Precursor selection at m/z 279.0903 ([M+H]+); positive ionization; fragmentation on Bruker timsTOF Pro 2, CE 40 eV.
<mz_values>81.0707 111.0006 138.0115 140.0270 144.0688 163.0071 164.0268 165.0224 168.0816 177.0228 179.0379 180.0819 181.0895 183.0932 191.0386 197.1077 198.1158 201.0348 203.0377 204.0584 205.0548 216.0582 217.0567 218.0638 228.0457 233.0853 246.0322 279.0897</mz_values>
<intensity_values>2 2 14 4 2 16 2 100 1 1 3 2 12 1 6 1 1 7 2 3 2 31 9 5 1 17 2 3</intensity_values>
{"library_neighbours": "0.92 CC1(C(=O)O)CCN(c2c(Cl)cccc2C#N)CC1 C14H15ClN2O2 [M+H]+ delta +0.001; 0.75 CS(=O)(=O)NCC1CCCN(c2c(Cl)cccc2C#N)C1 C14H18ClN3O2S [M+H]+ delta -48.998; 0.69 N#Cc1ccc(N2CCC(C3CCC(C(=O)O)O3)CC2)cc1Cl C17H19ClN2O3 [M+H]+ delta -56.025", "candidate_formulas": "C6H13F3N4O5 (-2.8 ppm), C14H15ClN2O2 (+2.9 ppm), C9H15FN4O3S (-6.7 ppm); 37 CHNOPSFCl formulas within 10 ppm", "formula": "C14H15ClN2O2", "groups": "carboxylic acid; aniline nitrogen; nitrile; benzene ring; piperidine; aryl chloride", "smiles": "CC1(C(=O)O)CCN(c2ccc(Cl)cc2C#N)CC1"}
